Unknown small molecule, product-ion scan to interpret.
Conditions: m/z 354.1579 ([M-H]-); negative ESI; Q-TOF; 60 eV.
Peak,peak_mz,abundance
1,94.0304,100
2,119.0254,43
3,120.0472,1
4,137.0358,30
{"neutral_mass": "355.1644", "precursor_ion": "C18H20N5O3-", "formula": "C18H21N5O3", "smiles": "c1cc(C(=O)NCCC(=O)N2CCN(c3ccccn3)CC2)cnc1O"}
